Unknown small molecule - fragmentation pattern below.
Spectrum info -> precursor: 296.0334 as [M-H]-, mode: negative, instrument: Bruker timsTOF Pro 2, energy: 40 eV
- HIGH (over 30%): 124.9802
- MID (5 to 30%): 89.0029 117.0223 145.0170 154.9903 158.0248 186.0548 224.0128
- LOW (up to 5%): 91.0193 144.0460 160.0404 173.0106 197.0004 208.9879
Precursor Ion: C13H11ClNO5-
Formula: C13H12ClNO5
Rdbe: 8
Groups: carboxylic acid; amide; benzene ring; aryl chloride
Smiles: O=C(NC1(C(=O)O)CCC1)c1cc(Cl)c2c(c1)OCO2
